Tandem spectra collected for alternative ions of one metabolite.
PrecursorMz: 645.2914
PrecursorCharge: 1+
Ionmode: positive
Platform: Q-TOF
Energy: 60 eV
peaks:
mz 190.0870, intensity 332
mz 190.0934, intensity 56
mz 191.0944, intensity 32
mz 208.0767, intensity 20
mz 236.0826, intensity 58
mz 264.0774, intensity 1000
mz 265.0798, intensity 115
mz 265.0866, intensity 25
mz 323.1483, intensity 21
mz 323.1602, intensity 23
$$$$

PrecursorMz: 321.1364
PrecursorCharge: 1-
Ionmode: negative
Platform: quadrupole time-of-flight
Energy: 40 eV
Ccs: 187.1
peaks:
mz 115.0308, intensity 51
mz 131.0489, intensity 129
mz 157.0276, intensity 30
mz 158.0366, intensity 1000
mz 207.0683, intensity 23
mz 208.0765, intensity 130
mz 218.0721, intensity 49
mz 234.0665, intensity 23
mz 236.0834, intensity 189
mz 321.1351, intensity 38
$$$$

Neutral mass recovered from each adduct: 322.1421 from 645.2914 as [2M+H]+; 322.1437 from 321.1364 as [M-H]-.
- What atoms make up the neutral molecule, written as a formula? C18H18N4O2
- Peak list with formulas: from the [M-H]- precursor, 236.0834 C14H10N3O-; 218.0721 C14H8N3-; 158.0366 C8H4N3O-; 131.0489 C9H7O-; 115.0308 C7H3N2-
- Write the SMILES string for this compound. C(C)CNC(=O)c1cccc(C(=O)Nc2cccc3cn[nH]c23)c1
